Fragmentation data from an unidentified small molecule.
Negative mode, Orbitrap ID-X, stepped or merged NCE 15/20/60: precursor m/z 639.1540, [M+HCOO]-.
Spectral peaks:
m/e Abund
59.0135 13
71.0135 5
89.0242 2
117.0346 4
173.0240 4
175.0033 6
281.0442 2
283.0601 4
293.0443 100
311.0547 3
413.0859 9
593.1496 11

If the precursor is [M+HCOO]-, then M = 639.1540 - 44.9982 = 594.1558 Da.
Searched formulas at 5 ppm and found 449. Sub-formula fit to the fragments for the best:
C23H26N6O13 0.0 ppm, 100%
C31H30O10S -0.3 ppm, 100%
C27H30O15 -4.5 ppm, 100%
Parsimony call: C27H30O15 (-4.5 ppm, RDBE 13) beats C23H26N6O13, which covers the fragments equally but needs more heteroatom kinds.
Fragment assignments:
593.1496 C27H29O15-, loss of formic acid from the adduct (CH2O2)
413.0859 C21H17O9-, loss of C7H14O8
293.0443 C17H9O5-, loss of C11H22O12
71.0135 C3H3O2-, loss of C25H28O15
59.0135 C2H3O2-, loss of C26H28O15
Biosynthetic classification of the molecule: Shikimates and Phenylpropanoids / Flavonoids
Answer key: Vicenin 2 (C27H30O15); SMILES O=c1cc(-c2ccc(O)cc2)oc2c(C3OC(CO)C(O)C(O)C3O)c(O)c(C3OC(CO)C(O)C(O)C3O)c(O)c12
